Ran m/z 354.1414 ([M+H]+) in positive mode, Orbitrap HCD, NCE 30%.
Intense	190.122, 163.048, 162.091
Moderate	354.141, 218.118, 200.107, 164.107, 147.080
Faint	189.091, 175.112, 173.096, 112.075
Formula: C17H18F3N3O2
Smiles: COc1cccc2c1CN(C(=O)C(C)n1ccc(C(F)(F)F)n1)CC2
